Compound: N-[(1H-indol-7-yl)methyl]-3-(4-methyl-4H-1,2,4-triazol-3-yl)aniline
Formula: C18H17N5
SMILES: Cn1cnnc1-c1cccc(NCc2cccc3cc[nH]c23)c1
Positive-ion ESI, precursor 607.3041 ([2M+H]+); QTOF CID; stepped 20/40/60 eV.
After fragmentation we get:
130.0662 313
130.0794 42
175.0981 142
176.1173 22
304.1557 999
